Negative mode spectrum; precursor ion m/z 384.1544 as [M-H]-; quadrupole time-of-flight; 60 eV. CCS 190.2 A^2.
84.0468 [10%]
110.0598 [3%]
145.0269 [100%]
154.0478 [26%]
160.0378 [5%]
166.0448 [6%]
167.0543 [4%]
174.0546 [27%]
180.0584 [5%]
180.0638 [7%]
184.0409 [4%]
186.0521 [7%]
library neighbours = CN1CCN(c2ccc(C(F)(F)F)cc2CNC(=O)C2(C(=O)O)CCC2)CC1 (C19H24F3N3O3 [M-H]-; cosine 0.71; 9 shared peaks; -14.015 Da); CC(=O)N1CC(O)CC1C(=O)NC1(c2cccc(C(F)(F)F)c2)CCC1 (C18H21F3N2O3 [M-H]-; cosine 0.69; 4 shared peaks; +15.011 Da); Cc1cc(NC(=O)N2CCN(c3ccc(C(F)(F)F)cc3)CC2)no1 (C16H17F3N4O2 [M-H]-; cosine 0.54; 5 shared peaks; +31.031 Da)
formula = C18H22F3N3O3
groups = carboxylic acid; amide; tertiary amine; aniline nitrogen; benzene ring; piperazine; trifluoromethyl
smiles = CN1CCN(c2ccc(C(F)(F)F)cc2CNC(=O)C2(C(=O)O)CC2)CC1
